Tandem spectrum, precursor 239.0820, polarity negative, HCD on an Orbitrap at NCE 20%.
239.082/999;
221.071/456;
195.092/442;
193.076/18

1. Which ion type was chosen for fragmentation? [M-H]-
2. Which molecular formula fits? C14H12N2O2
3. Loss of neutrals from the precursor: H2O (water) to 221.071; CO2 (carbon dioxide) to 195.092
4. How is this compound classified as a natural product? Alkaloids; Tryptophan alkaloids
5. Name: 3-(9H-pyrido(3,4-b)indol-1-yl)propanoic acid
6. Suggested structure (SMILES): O=C(O)CCc1nccc2c1[nH]c1ccccc12
